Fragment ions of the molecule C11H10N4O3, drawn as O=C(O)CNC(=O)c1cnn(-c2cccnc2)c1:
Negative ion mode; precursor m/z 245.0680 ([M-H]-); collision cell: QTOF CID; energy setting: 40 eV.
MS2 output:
strong (>30%): 117.0457 93.0461
medium (5-30%): 174.0668 145.0392 144.0558 118.0444
weak (<5%): 170.0365 142.0415
CCS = 161.8
